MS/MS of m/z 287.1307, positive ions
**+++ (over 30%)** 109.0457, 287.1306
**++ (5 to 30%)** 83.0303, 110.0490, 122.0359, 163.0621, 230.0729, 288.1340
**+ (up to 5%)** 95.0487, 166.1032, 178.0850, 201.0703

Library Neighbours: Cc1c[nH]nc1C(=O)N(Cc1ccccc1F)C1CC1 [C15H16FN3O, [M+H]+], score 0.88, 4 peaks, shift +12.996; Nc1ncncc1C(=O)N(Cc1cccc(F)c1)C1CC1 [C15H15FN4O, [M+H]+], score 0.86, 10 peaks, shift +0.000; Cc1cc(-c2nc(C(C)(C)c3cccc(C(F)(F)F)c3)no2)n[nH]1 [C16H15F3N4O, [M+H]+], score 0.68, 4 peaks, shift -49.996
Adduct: [M+H]+
Candidate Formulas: C15H15FN4O (+1.5 ppm), C15H23FS2 (+3.2 ppm), C10H18N6O2S (+7.8 ppm); 30 CHNOPSFCl formulas within 10 ppm
Formula: C15H15FN4O
Fragments: 230.0729 C12H9FN3O+, 166.1032 C10H13FN+, 163.0621 C7H7N4O+, 122.0359 C5H4N3O+, 109.0457 C7H6F+
Diagnostic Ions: 109.0457 = fluorobenzyl
Smiles: Nc1ncncc1C(=O)N(Cc1ccc(F)cc1)C1CC1
Instrument: Bruker timsTOF Pro 2
Collision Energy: stepped 20/40/60 eV
Ccs: 167.7
